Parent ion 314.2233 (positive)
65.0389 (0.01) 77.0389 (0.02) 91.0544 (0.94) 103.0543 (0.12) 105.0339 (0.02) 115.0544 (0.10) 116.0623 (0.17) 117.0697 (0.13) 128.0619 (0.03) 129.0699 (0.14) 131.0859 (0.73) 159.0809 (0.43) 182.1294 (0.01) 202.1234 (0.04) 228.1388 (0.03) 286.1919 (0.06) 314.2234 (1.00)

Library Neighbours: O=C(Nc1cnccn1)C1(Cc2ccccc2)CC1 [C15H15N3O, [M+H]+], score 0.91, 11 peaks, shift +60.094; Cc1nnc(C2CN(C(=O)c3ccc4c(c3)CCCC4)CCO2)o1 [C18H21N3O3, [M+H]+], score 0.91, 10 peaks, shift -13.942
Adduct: [M+H]+
Neutral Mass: 313.2154
Candidate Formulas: C11H29ClFN7 (+1.0 ppm), C19H27N3O (+2.0 ppm), C17H32NO2P (-3.3 ppm), C12H24FN9 (+6.9 ppm); 11 CHNOPSFCl formulas within 10 ppm
Formula: C19H27N3O
Diagnostic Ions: 91.0544 = benzyl/tropylium
Smiles: O=C(N1CCN(C2CCNC2)CC1)C1(Cc2ccccc2)CC1
Instrument: Bruker timsTOF Pro 2
Collision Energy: 20/40/60 eV combined
Ccs: 173.2
